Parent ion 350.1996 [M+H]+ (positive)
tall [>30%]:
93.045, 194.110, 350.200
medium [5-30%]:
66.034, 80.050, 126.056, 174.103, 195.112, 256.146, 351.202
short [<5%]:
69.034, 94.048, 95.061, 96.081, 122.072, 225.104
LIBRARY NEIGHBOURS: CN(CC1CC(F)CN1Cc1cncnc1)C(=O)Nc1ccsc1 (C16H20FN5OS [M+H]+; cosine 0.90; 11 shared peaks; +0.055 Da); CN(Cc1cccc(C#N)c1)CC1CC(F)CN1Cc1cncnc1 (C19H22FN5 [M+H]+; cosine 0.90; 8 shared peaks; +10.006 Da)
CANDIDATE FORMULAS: C16H31NO5S (+0.1 ppm), C17H24FN5O2 (+2.6 ppm), C12H24F5N5O (+6.4 ppm), C15H32N3O2PS (-8.5 ppm); 29 CHNOPSFCl formulas within 10 ppm
FORMULA: C17H24FN5O2
FRAGMENTS: 194.110 C10H13FN3+; 126.056 C6H8NO2+; 93.045 C5H5N2+
SMILES: CNC(=O)C1(C(=O)N(C)CC2CC(F)CN2Cc2cncnc2)CC1
INSTRUMENT: Bruker timsTOF Pro 2
COLLISION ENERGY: stepped 20/40/60 eV
CCS: 178.6
